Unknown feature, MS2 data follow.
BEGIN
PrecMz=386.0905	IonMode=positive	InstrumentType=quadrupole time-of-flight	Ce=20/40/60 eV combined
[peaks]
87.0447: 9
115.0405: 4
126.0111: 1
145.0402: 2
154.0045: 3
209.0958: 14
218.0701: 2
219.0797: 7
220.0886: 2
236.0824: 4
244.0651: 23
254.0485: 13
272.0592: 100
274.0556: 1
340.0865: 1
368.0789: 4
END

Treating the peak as [M+H]+ leaves a neutral of 386.0905 - 1.0073 = 385.0832 Da.
Taking C19H16ClN3O4 from the 163 candidates at 10 ppm (+0.8 ppm error, RDBE 13).
Fragment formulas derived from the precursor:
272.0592 C14H11ClN3O+, loss of C5H6O3
254.0485 C14H9ClN3+, loss of C5H8O4
244.0651 C13H11ClN3+, loss of C6H6O4
236.0824 C14H10N3O+, loss of C5H7ClO3
87.0447 C4H7O2+, loss of C15H10ClN3O2
For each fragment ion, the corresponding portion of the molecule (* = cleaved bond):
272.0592 *Nc1cc(Cl)ccc1-c1nc2ccccc2nc1O
254.0485 *Nc1cc(Cl)ccc1-c1nc2ccccc2nc1*
236.0824 *Nc1cc(*)ccc1-c1nc2ccccc2nc1O
87.0447 *CCCC(=O)O
These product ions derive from O=C(O)CCCC(=O)Nc1cc(Cl)ccc1-c1nc2ccccc2nc1O, molecular formula C19H16ClN3O4.
